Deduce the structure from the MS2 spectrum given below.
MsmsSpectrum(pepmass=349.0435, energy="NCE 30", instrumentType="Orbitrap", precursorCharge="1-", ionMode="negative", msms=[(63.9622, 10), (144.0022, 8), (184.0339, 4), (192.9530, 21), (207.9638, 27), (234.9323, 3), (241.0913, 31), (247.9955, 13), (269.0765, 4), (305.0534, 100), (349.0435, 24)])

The [M-H]- assignment implies a neutral mass of 349.0435 + 1.0073 = 350.0508 Da.
Elemental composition C13H16ClFN2O4S (+1.3 ppm, RDBE 6), picked from 67 formulas within 5 ppm.
Given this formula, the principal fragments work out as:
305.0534 C12H15ClFN2O2S-, loss of carbon dioxide (CO2)
247.9955 C9H8ClFNO2S-, loss of C4H7NO2
207.9638 C6H4ClFNO2S-, loss of C7H11NO2
192.9530 C6H3ClFO2S-, loss of C7H12N2O2
63.9622 O2S-, loss of C13H15ClFN2O2
Annotated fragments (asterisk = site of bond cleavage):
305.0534 *CN1CCC(NS(=O)(=O)c2cc(F)cc(Cl)c2)CC1
207.9638 *NS(=O)(=O)c1cc(F)cc(Cl)c1
192.9530 *S(=O)(=O)c1cc(F)cc(Cl)c1
Pretty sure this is O=C(O)CN1CCC(NS(=O)(=O)c2cc(F)cc(Cl)c2)CC1 - formula checks out as C13H16ClFN2O4S.
Caveat: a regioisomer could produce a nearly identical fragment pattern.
